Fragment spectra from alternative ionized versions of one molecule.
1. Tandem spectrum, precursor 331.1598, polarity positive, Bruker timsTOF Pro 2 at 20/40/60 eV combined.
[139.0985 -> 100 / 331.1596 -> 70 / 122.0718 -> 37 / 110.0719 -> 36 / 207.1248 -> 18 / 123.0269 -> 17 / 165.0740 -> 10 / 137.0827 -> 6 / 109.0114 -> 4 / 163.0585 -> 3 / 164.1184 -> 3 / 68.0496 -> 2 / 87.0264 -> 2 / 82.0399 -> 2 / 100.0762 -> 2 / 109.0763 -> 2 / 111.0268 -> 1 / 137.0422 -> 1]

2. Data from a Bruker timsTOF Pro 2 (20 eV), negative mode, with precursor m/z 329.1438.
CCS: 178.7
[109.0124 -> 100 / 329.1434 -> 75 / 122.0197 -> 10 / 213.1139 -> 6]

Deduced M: 330.1525 from 331.1598 as [M+H]+; 330.1511 from 329.1438 as [M-H]-.
Q: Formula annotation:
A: C17H22N4OS
Q: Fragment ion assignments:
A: from the [M+H]+ precursor, 207.1248 C10H15N4O+; 139.0985 C6H11N4+; 123.0269 C7H7S+; 122.0718 C6H8N3+; 110.0719 C5H8N3+
Q: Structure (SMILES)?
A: CC(C)C(Sc1ccccc1)C(=O)NCc1nnc2n1CCC2
